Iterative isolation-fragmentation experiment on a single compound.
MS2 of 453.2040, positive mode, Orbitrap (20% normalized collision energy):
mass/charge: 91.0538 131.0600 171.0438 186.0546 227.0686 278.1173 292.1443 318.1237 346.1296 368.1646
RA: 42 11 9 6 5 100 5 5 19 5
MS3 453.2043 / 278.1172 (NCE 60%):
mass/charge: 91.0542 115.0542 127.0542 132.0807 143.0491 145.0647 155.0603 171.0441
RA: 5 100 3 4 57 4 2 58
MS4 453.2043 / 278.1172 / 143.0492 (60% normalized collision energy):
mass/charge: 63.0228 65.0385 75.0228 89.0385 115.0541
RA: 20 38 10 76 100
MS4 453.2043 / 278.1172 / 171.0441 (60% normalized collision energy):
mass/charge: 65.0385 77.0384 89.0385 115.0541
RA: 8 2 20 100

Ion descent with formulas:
C26H25N6O2+, minus C8H9N5 gives C18H16NO2+, minus C8H9NO gives C10H7O+
Adduct	[M+H]+
Formula	C26H24N6O2
Smiles	c1(COc2ccccc2C2C(C(=O)Nc3ccccc3C)=C(C)Nc3nnnn32)ccccc1
Name	7-[2-(benzyloxy)phenyl]-5-methyl-N-(2-methylphenyl)-4,7-dihydrotetraazolo[1,5-a]pyrimidine-6-carboxamide
